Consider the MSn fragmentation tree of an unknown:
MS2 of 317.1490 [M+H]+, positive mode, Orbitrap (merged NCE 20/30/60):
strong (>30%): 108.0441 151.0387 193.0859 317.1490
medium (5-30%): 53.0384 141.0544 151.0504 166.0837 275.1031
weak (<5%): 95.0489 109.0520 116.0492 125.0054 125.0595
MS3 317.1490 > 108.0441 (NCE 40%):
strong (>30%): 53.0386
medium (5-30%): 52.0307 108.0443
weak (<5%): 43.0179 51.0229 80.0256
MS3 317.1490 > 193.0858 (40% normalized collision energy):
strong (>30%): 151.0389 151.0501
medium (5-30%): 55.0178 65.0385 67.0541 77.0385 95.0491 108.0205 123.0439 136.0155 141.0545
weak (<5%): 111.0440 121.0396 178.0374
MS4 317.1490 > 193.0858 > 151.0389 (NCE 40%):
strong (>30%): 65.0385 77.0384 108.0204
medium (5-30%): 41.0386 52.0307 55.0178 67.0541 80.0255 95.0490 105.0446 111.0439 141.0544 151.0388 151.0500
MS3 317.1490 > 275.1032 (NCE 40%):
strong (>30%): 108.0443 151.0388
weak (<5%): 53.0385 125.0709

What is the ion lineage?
C17H21N2O4+ -(C11H15NO3)-> C6H6NO+
C17H21N2O4+ -(C6H8N2O)-> C11H13O3+ -(C3H6)-> C8H7O3+
C17H21N2O4+ -(C3H6)-> C14H15N2O4+
- Formula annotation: C17H20N2O4
- Suggested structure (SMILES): COc1cc(C(=O)NN=Cc2ccc(C)o2)ccc1OC(C)C
